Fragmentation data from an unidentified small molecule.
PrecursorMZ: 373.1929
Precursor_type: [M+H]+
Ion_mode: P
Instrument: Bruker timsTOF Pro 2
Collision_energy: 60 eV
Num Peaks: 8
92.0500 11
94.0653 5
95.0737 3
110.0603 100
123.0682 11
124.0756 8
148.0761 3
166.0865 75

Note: [M+H]+ assumed; M = 373.1929 - 1.0073 = 372.1856 Da.
71 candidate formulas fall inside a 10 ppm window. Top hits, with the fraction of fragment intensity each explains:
C21H25FN2O3 +1.9 ppm, 100%
C17H24N8S +3.1 ppm, 100%
C13H24N8O5 -3.6 ppm, 100%
C24H24N2O2 +5.0 ppm, 100%
Although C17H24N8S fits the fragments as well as C21H25FN2O3 does, the formula is C21H25FN2O3 (+1.9 ppm, RDBE 10).
Main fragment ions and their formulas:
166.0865 C9H12NO2+, loss of C12H14FNO
148.0761 C9H10NO+, loss of C12H16FNO2
124.0756 C7H10NO+, loss of C14H16FNO2
123.0682 C7H9NO+, loss of C14H17FNO2
110.0603 C6H8NO+, loss of C15H18FNO2
94.0653 C6H8N+, loss of C15H18FNO3
92.0500 C6H6N+, loss of C15H20FNO3
Annotation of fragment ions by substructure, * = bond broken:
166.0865 *C(C)(O)Cn1ccc(C)cc1=O
148.0761 *C(*)(C)Cn1ccc(C)cc1=O
124.0756 *Cn1ccc(C)cc1=O
123.0682 *Cn1ccc(C)cc1=O
Compound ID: 1-{3-[4-(2-fluorophenyl)piperidin-1-yl]-2-hydroxy-2-methyl-3-oxopropyl}-4-methyl-1,2-dihydropyridin-2-one; molecular formula C21H25FN2O3; SMILES n1(CC(C)(O)C(=O)N2CCC(c3ccccc3F)CC2)ccc(C)cc1=O
